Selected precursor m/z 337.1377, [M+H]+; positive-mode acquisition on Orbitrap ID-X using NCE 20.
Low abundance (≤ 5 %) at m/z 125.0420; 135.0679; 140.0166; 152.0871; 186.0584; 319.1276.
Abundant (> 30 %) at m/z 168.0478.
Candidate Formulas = C16H23ClF2O3 (+0.1 ppm), C17H21FN2O2S (-1.1 ppm), C12H24F3O5P (-2.7 ppm), C19H25ClOS (-3.1 ppm), C12H24F4N2S2 (-3.8 ppm); 31 CHNOPSFCl formulas within 5 ppm
Formula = C17H21FN2O2S
Neutral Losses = H2O (water) to 319.1276
Rdbe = 8
Smiles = CC(O)(CNCc1cnc(C2CCCO2)s1)c1ccc(F)cc1
